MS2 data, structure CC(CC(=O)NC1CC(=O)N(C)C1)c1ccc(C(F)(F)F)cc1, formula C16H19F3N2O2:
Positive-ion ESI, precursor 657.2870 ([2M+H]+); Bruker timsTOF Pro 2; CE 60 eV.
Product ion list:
1) 212.089:0.511
2) 167.067:0.073
3) 115.087:0.086
4) 98.061:1.000
5) 96.045:0.023
